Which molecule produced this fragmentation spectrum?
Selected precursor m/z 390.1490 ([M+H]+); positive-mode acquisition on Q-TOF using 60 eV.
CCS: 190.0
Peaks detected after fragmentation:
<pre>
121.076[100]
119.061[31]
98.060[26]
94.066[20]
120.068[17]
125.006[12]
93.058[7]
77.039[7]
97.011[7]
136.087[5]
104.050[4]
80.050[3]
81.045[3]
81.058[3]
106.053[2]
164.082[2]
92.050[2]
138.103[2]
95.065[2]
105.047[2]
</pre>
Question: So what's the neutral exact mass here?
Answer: 389.1409
Question: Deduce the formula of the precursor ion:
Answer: C19H24N3O4S+
Question: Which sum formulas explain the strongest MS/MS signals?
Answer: 121.076 C7H9N2+; 119.061 C7H7N2+; 98.060 C5H8NO+
Question: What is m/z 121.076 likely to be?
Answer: C7H9N2+
Question: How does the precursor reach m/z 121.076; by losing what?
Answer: C12H15NO4S
Question: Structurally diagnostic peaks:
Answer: 77.039 = phenyl
Question: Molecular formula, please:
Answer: C19H23N3O4S
Question: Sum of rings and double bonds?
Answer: 10
Question: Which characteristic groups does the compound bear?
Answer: amide; benzene ring; pyrazole
Question: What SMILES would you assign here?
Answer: O=C(NC1CCc2[nH]ncc2C1)C1(S(=O)(=O)c2ccccc2)CCOCC1
